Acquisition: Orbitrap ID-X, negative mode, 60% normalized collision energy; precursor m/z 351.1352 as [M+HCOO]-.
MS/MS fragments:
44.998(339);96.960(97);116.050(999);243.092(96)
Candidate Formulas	C11H20ClFN6O (-0.4 ppm), C19H18N2O2 (+0.6 ppm), C11H19F5N2O2 (+1.1 ppm), C13H24Cl2N4 (-2.6 ppm), C16H19FN2O3 (-3.2 ppm); 18 CHNOPSFCl formulas within 5 ppm
Formula	C19H18N2O2
Fragments	243.092 C17H11N2-, 116.050 C8H6N-
Class	Indoles
Smiles	c1cccc2c(C(c3c[nH]c4ccccc34)C(O)CO)c[nH]c12
Name	Fusarindole B
